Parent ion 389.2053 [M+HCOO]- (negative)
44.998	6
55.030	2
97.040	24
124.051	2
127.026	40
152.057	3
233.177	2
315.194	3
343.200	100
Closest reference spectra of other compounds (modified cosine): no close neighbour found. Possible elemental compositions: C16H24N8O (-0.6 ppm), C16H32N4S2 (+0.7 ppm), C13H25FN8O2 (-3.9 ppm); 11 CHNOPSFCl formulas within 5 ppm. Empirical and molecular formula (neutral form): C16H24N8O. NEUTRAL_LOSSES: CH2O2 (formic acid from the adduct) to 343.200. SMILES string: Cc1nc(C2CCN(C)CC2)c2n1CCN(C(=O)Cn1cnnn1)C2. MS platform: Orbitrap ID-X. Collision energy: 15% (normalized).
